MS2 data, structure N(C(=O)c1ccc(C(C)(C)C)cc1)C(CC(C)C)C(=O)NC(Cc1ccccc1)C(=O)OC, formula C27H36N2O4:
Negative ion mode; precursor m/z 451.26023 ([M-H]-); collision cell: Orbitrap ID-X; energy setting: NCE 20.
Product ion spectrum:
(176.10673,100) C11H14NO- / (242.11696,81) C15H16NO2- / (451.25800,71) C27H35N2O4- / (375.24185,55) C25H31N2O- / (289.19028,48) C17H25N2O2- / (419.23148,37) C26H31N2O3- / (174.05475,23) C10H8NO2- / (244.16830,5)
